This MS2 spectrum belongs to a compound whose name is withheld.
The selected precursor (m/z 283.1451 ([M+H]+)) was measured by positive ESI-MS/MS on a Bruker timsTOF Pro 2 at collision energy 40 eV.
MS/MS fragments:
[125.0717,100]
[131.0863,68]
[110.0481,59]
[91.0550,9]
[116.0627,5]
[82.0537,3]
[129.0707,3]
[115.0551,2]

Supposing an [M+H]+ ion, M works out to 283.1451 - 1.0073 = 282.1378 Da.
Within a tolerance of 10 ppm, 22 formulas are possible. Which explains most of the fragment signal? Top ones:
C14H19FN2O3 -0.5 ppm, 99%
C8H20FN6O2P +3.1 ppm, 96%
C17H18N2O2 +3.5 ppm, 99%
C14H22N2O2S -8.4 ppm, 99%
C10H15FN8O +9.0 ppm, 99%
Candidate C17H18N2O2 preferred (+3.5 ppm, RDBE 10); candidates such as C14H19FN2O3 achieve the same coverage only with more heteroatom kinds.
How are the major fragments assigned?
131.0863 C10H11+, loss of C7H8N2O2
125.0717 C6H9N2O+, loss of C11H10O
116.0627 C9H8+, loss of C8H11N2O2
110.0481 C5H6N2O+, loss of C12H13O
91.0550 C7H7+, loss of C10H12N2O2; benzyl/tropylium
82.0537 C4H6N2+, loss of C13H13O2
Fragment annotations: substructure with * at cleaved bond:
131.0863 *Cc1ccc2c(c1)CCC2
125.0717 *Nc1ncccc1OC
116.0627 *c1ccc2c(c1)CCC2
110.0481 *Nc1ncccc1O*
This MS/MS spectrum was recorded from COc1cccnc1NC(=O)Cc1ccc2c(c1)CCC2, which has the formula C17H18N2O2.
